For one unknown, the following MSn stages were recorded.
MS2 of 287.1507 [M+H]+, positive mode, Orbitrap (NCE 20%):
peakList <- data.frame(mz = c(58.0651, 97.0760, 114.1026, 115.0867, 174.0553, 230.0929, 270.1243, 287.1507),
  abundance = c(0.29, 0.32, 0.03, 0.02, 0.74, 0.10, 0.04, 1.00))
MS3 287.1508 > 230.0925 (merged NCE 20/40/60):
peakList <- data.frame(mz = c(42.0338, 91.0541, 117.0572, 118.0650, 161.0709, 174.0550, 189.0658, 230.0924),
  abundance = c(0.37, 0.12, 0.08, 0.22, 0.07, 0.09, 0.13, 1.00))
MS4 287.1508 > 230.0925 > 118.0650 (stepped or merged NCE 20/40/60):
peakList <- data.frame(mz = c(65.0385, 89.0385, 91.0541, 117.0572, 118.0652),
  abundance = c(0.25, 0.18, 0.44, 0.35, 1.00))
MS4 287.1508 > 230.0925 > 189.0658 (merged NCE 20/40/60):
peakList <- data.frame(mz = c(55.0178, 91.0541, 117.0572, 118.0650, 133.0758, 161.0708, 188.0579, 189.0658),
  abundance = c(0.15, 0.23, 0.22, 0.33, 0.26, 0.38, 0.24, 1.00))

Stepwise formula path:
C15H19N4O2+ -(C3H7N)-> C12H12N3O2+ -(C4H4N2O2)-> C8H8N+
C15H19N4O2+ -(C3H7N)-> C12H12N3O2+ -(C2H3N)-> C10H9N2O2+
Formula	C15H18N4O2
Smiles	CNC(C)Cc1noc(-c2ccc3c(c2)CCC(=O)N3)n1
Name	6-{3-[2-(methylamino)propyl]-1,2,4-oxadiazol-5-yl}-1,2,3,4-tetrahydroquinolin-2-one
